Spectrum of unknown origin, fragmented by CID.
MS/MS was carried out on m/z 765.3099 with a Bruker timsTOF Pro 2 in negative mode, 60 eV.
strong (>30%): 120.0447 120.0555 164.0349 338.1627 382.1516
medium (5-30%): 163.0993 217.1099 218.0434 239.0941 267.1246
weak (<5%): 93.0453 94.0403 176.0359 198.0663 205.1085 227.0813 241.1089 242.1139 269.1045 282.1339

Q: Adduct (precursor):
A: [2M-H]-
Q: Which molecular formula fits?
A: C19H21N5O4
Q: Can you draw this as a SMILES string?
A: C1CN(C(=O)CCNC(=O)c2cccc(C(=O)O)c2)CCN1c1ncccn1
